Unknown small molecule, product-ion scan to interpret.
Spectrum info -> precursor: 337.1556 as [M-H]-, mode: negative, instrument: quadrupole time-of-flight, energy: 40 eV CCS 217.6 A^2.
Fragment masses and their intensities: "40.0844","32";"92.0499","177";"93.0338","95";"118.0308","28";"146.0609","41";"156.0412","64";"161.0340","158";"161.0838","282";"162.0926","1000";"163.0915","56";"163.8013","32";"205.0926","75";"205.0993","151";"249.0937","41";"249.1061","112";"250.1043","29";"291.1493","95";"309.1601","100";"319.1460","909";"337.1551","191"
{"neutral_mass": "338.1630", "precursor_ion": "C20H21N2O3-", "fragments": "319.1460 C20H19N2O2-, 162.0926 C10H12NO-, 161.0838 C10H11NO-, 161.0340 C8H5N2O2-, 92.0499 C6H6N-", "neutral_losses": "H2O (water) to 319.1460", "formula": "C20H22N2O3", "rdbe": "11", "groups": "amide, alcohol, benzene ring", "smiles": "C1(NC(=O)c2ccc(NC(=O)C(C)C)cc2)c2ccccc2CC1O", "name": "N-(2-hydroxy-2,3-dihydro-1H-inden-1-yl)-4-(2-methylpropanamido)benzamide"}
